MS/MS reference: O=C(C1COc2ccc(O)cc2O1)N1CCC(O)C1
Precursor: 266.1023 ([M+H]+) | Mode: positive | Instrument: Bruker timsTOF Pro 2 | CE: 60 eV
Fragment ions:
68.050 : 11 [C4H6N+]; 70.065 : 100 [C4H8N+]; 77.038 : 4 [C6H5+]; 88.076 : 19 [C4H10NO+]; 97.029 : 34 [C5H5O2+]; 106.066 : 7 [C7H8N+]; 123.045 : 6 [C7H7O2+]; 125.023 : 8 [C6H5O3+]
CCS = 157.7
